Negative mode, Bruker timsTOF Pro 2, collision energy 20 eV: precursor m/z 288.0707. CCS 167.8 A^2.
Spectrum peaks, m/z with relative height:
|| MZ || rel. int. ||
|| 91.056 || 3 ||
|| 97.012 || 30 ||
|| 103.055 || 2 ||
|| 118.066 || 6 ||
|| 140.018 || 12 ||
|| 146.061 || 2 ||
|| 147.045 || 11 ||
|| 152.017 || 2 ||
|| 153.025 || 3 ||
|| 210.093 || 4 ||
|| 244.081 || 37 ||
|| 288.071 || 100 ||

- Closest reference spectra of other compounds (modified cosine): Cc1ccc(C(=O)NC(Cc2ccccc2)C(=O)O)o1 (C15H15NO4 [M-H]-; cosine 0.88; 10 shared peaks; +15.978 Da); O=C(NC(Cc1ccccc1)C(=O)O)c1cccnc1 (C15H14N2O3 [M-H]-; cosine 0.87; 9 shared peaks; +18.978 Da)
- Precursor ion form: [M-H]-
- Give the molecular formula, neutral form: C15H15NO3S
- What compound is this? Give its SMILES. Cc1cscc1C(=O)NC(Cc1ccccc1)C(=O)O
- Exam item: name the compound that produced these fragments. (2R)-2-[(4-methylthiophen-3-yl)formamido]-3-phenylpropanoic acid
